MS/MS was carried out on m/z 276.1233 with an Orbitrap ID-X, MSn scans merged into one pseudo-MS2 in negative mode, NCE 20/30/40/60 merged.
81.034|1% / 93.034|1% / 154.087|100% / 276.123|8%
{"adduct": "[M-H]-", "formula": "C15H19NO4", "precursor_ion": "C15H18NO4-", "fragments": "154.087 C8H12NO2-", "rdbe": "7", "groups": "carboxylic acid; amide; piperidine; furan", "smiles": "C1(C(=O)O)CC12CCN(C(=O)Cc1ccc(C)o1)CC2"}
